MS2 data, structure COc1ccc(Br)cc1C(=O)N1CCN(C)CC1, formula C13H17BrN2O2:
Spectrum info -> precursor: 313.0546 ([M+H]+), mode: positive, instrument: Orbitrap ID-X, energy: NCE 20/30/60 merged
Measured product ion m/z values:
+++ (above 30% of base peak)	212.955 [C8H6BrO2+],313.055 [C13H18BrN2O2+]
++ (5-30%)	78.046 [C6H6+],169.936 [C6H3BrO+],172.960 [C6H6BrO+],182.956
+ (below 5%)	156.965 [C6H6Br+],270.013 [C11H13BrNO2+]
